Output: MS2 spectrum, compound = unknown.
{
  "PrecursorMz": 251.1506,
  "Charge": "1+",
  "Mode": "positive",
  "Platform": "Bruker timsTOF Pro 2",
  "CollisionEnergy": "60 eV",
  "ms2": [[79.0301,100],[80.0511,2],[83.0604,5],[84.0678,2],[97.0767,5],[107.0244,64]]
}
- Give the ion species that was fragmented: [M+H]+
- Write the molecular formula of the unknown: C12H18N4O2
- Structure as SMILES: COCCN1CCN(C(=O)c2cncnc2)CC1
